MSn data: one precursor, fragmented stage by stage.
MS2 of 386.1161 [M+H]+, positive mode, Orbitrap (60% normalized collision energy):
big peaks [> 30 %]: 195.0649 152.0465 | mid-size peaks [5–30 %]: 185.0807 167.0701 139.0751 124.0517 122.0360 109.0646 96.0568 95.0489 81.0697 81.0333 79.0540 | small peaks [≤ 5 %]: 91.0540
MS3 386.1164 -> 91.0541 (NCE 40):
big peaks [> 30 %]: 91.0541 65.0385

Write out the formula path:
C19H20N3O4S+ -(C12H13N3O4S)-> C7H7+
{"formula": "C19H19N3O4S", "smiles": "COc1cc(C(=O)Nc2nnc(Cc3ccccc3)s2)cc(OC)c1OC", "name": "N-(5-benzyl-1,3,4-thiadiazol-2-yl)-3,4,5-trimethoxybenzamide"}
